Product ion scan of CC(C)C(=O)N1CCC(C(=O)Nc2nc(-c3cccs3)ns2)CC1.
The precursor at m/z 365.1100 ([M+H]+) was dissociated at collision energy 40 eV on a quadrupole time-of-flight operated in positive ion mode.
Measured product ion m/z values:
0-5%: [75.002 94.066]
5-30%: [84.081 141.979]
30-100%: [112.076 184.001]
